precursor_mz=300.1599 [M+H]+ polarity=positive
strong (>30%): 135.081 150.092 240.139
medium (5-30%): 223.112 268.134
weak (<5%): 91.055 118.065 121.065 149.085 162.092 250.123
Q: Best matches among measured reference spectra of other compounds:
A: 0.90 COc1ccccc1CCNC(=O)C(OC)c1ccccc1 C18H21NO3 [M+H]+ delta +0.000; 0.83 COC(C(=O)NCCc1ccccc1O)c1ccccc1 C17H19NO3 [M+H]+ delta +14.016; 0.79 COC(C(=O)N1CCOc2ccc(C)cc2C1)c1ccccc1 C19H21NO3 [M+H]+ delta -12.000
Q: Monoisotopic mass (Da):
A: 299.1521
Q: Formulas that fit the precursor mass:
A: C11H21N7OS (-0.7 ppm), C18H21NO3 (+1.6 ppm), C11H26FN3OS2 (+8.3 ppm), C11H26NO6P (+9.5 ppm); 26 CHNOPSFCl formulas within 10 ppm
Q: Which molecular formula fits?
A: C18H21NO3
Q: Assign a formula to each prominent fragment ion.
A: 240.139 C16H18NO+, 150.092 C9H12NO+, 135.081 C9H11O+
Q: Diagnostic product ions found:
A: 121.065 = methoxybenzyl; 91.055 = benzyl/tropylium
Q: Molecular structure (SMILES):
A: COc1ccc(CCNC(=O)C(OC)c2ccccc2)cc1
Q: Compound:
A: 2-methoxy-N-[2-(4-methoxyphenyl)ethyl]-2-phenylacetamide
Q: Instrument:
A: Bruker timsTOF Pro 2
Q: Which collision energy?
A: 20 eV
Q: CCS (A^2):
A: 247.1
